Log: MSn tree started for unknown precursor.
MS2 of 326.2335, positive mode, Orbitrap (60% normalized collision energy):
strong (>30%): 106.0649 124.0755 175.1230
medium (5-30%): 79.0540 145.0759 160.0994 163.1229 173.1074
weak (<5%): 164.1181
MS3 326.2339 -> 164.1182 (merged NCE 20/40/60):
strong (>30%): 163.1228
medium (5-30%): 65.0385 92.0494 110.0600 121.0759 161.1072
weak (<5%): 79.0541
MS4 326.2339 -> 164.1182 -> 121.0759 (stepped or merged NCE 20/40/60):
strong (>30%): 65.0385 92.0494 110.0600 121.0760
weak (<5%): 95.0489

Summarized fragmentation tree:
C19H28N5+ -(C10H14N2)-> C9H14N3+ -(C2H5N)-> C7H9N2+
ADDUCT	[M+H]+
FORMULA	C19H27N5
SMILES	c1(N2CCCC2)nc(C)ccc1CNc1nccc(C(C)(C)C)n1
